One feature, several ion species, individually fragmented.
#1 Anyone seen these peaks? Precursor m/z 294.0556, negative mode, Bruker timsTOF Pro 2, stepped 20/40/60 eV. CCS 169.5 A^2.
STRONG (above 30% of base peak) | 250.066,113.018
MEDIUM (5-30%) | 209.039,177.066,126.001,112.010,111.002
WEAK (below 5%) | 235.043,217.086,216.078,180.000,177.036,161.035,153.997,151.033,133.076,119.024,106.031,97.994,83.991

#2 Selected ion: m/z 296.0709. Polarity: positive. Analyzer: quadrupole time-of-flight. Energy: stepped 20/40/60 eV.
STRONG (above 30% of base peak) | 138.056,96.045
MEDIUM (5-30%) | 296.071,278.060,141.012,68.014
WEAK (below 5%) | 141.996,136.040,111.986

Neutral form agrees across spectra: 295.0629 from 294.0556 as [M-H]-; 295.0636 from 296.0709 as [M+H]+.
FORMULA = C12H13N3O4S
FRAGMENTS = from the [M+H]+ precursor, 278.060 C12H12N3O3S+, 141.996 C5H4NO2S+, 141.012 C5H5N2OS+, 138.056 C7H8NO2+, 96.045 C5H6NO+
SMILES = CCc1noc(C)c1C(=O)NCc1nc(C(=O)O)cs1
